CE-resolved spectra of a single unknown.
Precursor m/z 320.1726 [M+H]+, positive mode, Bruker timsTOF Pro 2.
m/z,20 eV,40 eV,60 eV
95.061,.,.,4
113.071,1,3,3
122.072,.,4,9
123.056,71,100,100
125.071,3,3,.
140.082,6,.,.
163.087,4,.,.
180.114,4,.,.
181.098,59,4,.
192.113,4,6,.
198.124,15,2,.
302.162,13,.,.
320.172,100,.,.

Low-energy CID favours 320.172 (C15H22N5O3+), whereas high-energy CID favours 123.056 (C6H7N2O+).
Fragments	302.162 C15H20N5O2+, 198.124 C9H16N3O2+, 181.098 C9H13N2O2+, 123.056 C6H7N2O+
Formula	C15H21N5O3
Smiles	CCn1cc(OC2COCC2NC(=O)c2n[nH]c(C)c2C)cn1
